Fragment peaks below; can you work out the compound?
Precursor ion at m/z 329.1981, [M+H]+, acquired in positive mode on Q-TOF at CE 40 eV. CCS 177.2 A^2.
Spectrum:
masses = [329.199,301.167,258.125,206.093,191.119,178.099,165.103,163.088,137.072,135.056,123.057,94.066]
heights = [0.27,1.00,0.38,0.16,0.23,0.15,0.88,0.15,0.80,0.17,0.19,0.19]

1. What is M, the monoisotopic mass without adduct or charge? 328.1899
2. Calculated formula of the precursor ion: C18H25N4O2+
3. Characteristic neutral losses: C2H4 (ethylene) to 301.167
4. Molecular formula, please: C18H24N4O2
5. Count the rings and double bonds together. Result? 9
6. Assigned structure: CCOc1cccc(N2CCN(C(=O)C3(C#N)CCCC3)CC2)n1
